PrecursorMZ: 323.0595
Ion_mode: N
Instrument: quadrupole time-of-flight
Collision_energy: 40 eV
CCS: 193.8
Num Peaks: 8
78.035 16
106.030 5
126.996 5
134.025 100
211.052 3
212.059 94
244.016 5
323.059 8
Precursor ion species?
[M-H]-
Candidate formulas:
C18H13ClN2O2 (+0.7 ppm), C12H13F4N2O2P (+5.2 ppm), C7H15ClF2N4O6 (+6.0 ppm), C24H8N2 (-6.1 ppm), C11H15F3N4S2 (-6.9 ppm); 90 CHNOPSFCl formulas within 10 ppm
So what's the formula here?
C18H13ClN2O2
What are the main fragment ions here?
244.016 C13H7ClNO2-; 212.059 C12H8N2O2-; 134.025 C7H4NO2-; 126.996 C6H4ClO-; 106.030 C6H4NO-; 78.035 C5H4N-
Annotated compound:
N-[4-(2-chlorophenoxy)phenyl]pyridine-3-carboxamide
Propose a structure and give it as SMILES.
n1cccc(C(=O)Nc2ccc(Oc3ccccc3Cl)cc2)c1
